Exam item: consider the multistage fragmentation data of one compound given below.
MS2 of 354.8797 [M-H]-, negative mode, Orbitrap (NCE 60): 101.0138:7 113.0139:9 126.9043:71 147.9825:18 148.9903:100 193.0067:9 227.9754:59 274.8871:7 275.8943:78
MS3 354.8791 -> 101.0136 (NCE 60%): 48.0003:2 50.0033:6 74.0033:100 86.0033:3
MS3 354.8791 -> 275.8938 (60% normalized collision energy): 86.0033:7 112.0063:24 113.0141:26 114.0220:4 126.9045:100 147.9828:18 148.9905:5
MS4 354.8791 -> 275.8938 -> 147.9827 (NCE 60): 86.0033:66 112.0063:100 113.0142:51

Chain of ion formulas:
C8H5ClIN2O2S- -(CH3O2S)-> C7H2ClIN2- -(HI)-> C7HClN2-
What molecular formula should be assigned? C8H6ClIN2O2S. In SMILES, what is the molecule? Clc1cc2[nH]c(S(C)(=O)=O)nc2cc1I.
